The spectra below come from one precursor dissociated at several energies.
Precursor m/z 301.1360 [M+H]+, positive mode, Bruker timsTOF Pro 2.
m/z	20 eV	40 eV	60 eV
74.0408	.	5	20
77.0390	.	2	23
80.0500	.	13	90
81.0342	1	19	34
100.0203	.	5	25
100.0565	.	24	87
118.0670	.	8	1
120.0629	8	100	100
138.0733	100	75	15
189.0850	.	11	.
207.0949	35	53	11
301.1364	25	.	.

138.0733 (C5H10F2NO+) is most intense at low collision energy but is overtaken by 120.0629 (C5H8F2N+) at high collision energy.
Based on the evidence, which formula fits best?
C14H18F2N2O3
Translate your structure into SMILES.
O=C(NCCOc1ccccc1)N1CC(F)(F)CC1CO
